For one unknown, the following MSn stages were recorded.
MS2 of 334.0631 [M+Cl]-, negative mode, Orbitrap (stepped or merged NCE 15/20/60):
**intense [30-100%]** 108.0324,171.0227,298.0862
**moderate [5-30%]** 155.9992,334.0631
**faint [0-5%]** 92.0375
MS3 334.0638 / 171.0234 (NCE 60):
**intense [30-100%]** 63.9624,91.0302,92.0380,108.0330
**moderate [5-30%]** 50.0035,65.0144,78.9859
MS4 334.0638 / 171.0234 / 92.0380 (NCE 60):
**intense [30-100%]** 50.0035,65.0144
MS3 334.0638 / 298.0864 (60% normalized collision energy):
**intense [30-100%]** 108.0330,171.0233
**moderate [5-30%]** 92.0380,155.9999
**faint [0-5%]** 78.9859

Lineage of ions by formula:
C12H17ClN3O4S-, minus C6H10ClNO2 gives C6H7N2O2S-, minus CH3O2S gives C5H4N2-
C12H17ClN3O4S-, minus ClH gives C12H16N3O4S-
1. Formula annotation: C12H17N3O4S
2. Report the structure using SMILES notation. CS(=O)(=O)c1ccc(NC(=O)NC2CCOCC2)cn1
